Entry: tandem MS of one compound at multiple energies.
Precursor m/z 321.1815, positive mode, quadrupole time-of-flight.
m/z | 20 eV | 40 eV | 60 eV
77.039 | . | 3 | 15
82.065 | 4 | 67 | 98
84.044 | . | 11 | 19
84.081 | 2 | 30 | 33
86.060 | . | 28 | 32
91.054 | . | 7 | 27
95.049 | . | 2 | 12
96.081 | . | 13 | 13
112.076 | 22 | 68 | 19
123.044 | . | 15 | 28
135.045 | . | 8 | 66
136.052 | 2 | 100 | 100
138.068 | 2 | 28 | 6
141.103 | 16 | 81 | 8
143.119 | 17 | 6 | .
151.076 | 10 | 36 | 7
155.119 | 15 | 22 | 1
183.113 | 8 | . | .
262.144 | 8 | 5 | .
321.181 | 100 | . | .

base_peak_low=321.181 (C17H25N2O4+); base_peak_high=136.052 (C8H8O2+)
So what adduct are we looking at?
[M+H]+
Neutral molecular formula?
C17H24N2O4
Structure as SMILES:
CNC(=O)C1CCN(C(=O)COc2ccc(C)cc2OC)CC1
What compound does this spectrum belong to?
1-[2-(2-methoxy-4-methylphenoxy)acetyl]-N-methylpiperidine-4-carboxamide
